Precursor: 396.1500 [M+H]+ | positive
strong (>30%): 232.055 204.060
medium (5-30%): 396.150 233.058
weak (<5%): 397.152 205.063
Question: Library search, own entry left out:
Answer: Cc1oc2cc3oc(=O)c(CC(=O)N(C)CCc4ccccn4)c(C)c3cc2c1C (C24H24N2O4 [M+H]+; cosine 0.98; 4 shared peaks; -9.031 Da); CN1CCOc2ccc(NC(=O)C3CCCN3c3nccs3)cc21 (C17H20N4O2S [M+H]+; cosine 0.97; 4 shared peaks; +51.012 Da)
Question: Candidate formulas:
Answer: C16H24ClF2N3O4 (+1.0 ppm), C20H21N5O2S (+2.9 ppm), C12H28F2N3O5PS (-7.1 ppm); 129 CHNOPSFCl formulas within 10 ppm
Question: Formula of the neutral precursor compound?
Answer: C20H21N5O2S
Question: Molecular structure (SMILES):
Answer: CC(=O)Nc1ccc(C)c(NC(=O)C2CCCN2c2ncnc3sccc23)c1
Question: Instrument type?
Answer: Bruker timsTOF Pro 2
Question: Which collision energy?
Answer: 20 eV
Question: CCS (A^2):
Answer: 190.1
